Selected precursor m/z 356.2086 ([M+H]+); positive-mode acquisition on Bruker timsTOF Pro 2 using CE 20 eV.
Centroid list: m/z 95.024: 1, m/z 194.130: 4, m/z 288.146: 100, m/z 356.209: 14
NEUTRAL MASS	355.2008
FORMULA	C19H25N5O2
RDBE	10
SMILES	Cc1noc(C23CCCC2CN(C(=O)c2ccnn2C2CCCC2)C3)n1
